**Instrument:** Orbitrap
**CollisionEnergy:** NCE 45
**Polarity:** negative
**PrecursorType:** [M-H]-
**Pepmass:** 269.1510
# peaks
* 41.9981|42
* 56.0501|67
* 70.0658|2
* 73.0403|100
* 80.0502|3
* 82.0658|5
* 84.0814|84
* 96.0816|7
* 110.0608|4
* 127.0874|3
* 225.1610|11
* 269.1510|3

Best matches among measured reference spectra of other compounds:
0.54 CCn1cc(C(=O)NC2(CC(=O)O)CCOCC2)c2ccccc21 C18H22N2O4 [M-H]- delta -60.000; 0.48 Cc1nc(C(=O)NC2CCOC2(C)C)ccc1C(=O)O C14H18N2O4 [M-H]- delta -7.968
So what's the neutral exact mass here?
270.1580
Predicted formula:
C13H22N2O4
Identify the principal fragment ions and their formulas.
84.0814 C5H10N-, 73.0403 C2H5N2O-, 56.0501 C3H6N-
Report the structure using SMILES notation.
CN(C(=O)N1CCCC(C(=O)O)C1)C1CCOCC1
